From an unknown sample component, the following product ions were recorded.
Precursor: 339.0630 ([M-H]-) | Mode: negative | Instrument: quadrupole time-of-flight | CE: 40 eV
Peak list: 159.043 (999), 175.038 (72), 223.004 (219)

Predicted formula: C12H15F3N2O4S. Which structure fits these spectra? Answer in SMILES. CNC(=O)C(CO)NS(=O)(=O)c1ccc(C(F)(F)F)cc1C.
